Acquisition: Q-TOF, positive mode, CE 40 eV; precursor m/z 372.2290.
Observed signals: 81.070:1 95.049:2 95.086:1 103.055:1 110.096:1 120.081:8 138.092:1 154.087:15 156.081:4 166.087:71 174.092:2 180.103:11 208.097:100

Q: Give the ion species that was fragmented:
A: [M+H]+
Q: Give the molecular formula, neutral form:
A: C21H29N3O3
Q: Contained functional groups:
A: amide; imide; tertiary amine; benzene ring
Q: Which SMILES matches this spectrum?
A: CN(C)C(CNC(=O)CCN1C(=O)C2CCCCC2C1=O)c1ccccc1
Q: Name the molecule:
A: N-[2-(dimethylamino)-2-phenylethyl]-3-(1,3-dioxo-octahydro-1H-isoindol-2-yl)propanamide
